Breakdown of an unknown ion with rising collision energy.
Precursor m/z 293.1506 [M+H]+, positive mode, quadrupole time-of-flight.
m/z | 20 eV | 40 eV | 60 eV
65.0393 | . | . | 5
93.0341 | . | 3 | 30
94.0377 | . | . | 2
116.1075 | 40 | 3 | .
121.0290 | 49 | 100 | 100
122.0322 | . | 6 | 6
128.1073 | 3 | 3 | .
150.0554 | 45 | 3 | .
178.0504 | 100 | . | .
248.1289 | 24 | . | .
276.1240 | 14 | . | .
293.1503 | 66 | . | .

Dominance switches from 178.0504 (C9H8NO3+) to 121.0290 (C7H5O2+) across the collision energy range.
Q: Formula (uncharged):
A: C15H20N2O4
Q: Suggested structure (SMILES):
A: CC1COCCN(C(=O)c2ccccc2OCC(N)=O)C1
